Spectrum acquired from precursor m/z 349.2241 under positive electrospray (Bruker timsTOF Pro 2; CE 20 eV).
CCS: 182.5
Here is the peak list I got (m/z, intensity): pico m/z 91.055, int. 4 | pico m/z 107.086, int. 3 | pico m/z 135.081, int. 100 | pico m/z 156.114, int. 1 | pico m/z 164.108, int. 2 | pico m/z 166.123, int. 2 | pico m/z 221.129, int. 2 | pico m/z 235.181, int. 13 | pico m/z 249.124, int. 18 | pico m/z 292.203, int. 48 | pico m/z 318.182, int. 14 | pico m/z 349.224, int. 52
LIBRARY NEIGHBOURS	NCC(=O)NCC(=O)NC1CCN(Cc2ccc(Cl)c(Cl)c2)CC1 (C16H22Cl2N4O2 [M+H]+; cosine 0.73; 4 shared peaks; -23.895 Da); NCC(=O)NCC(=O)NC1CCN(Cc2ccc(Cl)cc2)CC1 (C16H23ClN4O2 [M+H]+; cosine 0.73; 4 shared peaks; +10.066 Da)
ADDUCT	[M+H]+
CANDIDATE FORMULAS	C18H28N4O3 (+2.0 ppm), C13H26F2N8O (-8.4 ppm), C23H28N2O (-9.6 ppm); 22 CHNOPSFCl formulas within 10 ppm
FORMULA	C18H28N4O3
SMILES	CCOc1ccccc1CN1CCN(C(=O)CNC(=O)NC)C(C)C1
